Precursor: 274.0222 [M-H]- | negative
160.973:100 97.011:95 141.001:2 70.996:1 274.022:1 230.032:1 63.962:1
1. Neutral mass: 275.0286
2. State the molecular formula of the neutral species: C10H13NO4S2
3. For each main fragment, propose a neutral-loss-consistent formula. 160.973 C5H5O2S2-, 97.011 C5H5S-
4. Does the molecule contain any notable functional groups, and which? carboxylic acid; sulfonamide; pyrrolidine; thiophene
5. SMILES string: Cc1ccc(S(=O)(=O)N2CCCC2C(=O)O)s1
6. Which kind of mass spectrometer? Orbitrap ID-X
7. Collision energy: NCE 30
